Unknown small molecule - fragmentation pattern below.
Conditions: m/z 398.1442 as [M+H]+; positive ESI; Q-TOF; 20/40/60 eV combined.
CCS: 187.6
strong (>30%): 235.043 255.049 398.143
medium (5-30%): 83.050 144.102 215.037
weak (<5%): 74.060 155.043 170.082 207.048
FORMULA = C17H18F3N5O3
SMILES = O=C(Nc1ccn(-c2ncccc2C(F)(F)F)n1)N1CCOC2(CCOC2)C1
NAME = N-{1-[3-(trifluoromethyl)pyridin-2-yl]-1H-pyrazol-3-yl}-2,6-dioxa-9-azaspiro[4.5]decane-9-carboxamide
